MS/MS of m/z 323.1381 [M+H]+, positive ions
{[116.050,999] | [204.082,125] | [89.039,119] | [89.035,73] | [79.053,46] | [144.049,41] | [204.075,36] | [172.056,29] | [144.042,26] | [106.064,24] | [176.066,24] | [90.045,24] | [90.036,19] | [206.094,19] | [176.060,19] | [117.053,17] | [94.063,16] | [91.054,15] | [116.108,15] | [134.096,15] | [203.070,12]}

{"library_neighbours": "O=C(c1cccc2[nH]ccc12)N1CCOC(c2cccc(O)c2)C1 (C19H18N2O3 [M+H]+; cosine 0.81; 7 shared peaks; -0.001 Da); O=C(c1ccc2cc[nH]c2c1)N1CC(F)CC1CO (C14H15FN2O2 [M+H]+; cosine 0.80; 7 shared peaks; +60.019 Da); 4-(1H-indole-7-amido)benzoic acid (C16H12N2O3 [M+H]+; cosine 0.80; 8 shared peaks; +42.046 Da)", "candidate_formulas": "C12H15FN8O2 (+1.9 ppm), C19H18N2O3 (-2.9 ppm), C12H23N2O6P (+4.5 ppm), C15H14N8O (+5.5 ppm), C18H23ClO3 (-8.5 ppm); 47 CHNOPSFCl formulas within 10 ppm", "formula": "C19H18N2O3", "fragments": "89.039 C7H5+; 79.053 C6H7+", "smiles": "CCOC(=O)C(NC(=O)c1cccc2cc[nH]c12)c1ccccc1", "instrument": "Bruker timsTOF Pro 2", "collision_energy": "60 eV", "ccs": "175.6"}
